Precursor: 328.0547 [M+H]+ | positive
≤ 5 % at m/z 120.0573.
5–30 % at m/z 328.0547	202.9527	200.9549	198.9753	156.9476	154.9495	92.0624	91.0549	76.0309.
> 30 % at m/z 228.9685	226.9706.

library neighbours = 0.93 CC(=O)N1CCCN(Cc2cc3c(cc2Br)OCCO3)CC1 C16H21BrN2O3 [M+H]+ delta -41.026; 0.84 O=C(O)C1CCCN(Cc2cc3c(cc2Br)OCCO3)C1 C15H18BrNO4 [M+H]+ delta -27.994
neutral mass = 327.0470
formula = C14H18BrNO3
fragments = 226.9706 C9H8BrO2+, 200.9549 C7H6BrO2+, 154.9495 C6H4Br+, 92.0624 C7H8+, 91.0549 C7H7+
diagnostic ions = 91.0549 = benzyl/tropylium
groups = alcohol; tertiary amine; benzene ring; piperidine; aryl bromide
smiles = OC1CCN(Cc2cc3c(cc2Br)OCCO3)CC1
instrument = Bruker timsTOF Pro 2
collision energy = 20/40/60 eV combined
ccs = 163.6
